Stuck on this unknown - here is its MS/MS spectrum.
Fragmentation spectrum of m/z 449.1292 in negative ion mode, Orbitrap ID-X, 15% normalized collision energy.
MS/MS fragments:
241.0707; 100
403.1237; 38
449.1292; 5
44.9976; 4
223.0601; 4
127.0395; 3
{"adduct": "[M+HCOO]-", "neutral_mass": "404.1319", "precursor_ion": "C18H25O13-", "fragments": "403.1237 C17H23O11-; 241.0707 C11H13O6-; 223.0601 C11H11O5-; 127.0395 C6H7O3-; 44.9976 CHO2-", "neutral_losses": "CH2O2 (formic acid from the adduct) to 403.1237", "formula": "C17H24O11", "rdbe": "6", "class": "Lipids and lipid-like molecules > Prenol lipids > Terpene glycosides", "np_class": "Terpenoids / Monoterpenoids / Iridoids monoterpenoids", "groups": "ester; alcohol; methoxy; glycoside", "smiles": "OCC1(O)C=CC2C(C(=O)OC)=COC(OC3OC(CO)C(O)C(O)C3O)C21", "name": "Gardenoside", "main_family": "Rubiaceae"}
